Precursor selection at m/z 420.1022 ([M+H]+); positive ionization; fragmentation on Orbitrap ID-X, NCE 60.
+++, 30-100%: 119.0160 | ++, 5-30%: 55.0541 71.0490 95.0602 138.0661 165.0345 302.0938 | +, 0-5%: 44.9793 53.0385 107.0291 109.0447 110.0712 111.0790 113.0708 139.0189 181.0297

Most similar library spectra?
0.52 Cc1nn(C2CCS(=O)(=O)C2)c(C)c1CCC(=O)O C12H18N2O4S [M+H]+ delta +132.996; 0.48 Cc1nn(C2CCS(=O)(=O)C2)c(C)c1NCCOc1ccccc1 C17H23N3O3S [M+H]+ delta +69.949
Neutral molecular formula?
C19H18FN3O5S
Top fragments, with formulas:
302.0938 C15H13FN3O3+, 165.0345 C9H6FO2+, 138.0661 C6H8N3O+, 119.0160 C4H7O2S+, 110.0712 C5H8N3+, 109.0447 C7H6F+, 95.0602 C5H7N2+, 55.0541 C4H7+
Structure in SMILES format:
Cc1nn(C2CCS(=O)(=O)C2)c(C)c1NC(=O)c1cc(=O)c2ccc(F)cc2o1
